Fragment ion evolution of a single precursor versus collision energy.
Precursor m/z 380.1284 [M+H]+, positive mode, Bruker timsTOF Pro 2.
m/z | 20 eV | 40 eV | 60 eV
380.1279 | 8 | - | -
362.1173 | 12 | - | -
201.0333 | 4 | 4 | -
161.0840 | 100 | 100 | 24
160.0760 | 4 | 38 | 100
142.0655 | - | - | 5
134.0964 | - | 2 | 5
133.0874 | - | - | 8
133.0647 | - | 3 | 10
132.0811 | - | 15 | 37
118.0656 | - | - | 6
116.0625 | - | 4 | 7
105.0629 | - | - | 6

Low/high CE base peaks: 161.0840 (C10H11NO+) / 160.0760 (C10H10NO+).
Fragments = 362.1173 C17H20N3O4S+, 161.0840 C10H11NO+, 160.0760 C10H10NO+, 133.0647 C9H9O+, 132.0811 C9H10N+
Formula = C17H21N3O5S
Smiles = CN(c1cccc(CCC(=O)O)c1)S(=O)(=O)c1cnn(C2CCOC2)c1
